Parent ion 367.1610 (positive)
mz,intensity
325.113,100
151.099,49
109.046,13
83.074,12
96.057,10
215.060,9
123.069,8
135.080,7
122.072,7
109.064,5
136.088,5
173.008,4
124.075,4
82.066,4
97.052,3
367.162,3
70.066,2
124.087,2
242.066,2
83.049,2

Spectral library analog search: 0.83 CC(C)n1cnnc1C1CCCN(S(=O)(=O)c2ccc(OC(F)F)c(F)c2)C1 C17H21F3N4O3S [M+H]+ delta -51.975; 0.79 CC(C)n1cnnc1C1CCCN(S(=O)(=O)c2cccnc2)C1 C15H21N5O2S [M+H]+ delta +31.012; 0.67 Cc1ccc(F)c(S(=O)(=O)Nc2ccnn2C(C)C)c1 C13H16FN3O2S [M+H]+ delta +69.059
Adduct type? [M+H]+
Which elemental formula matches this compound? C17H23FN4O2S
Fragment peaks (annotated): 325.113 C14H18FN4O2S+; 173.008 C7H6FO2S+; 109.046 C7H6F+; 83.074 C5H9N+; 82.066 C5H8N+
Unsaturation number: 8
Candidate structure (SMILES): Cc1c(F)cccc1S(=O)(=O)N1CCCC(c2nncn2C(C)C)C1
Instrument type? Bruker timsTOF Pro 2
Energy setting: 40 eV
CCS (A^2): 182.1
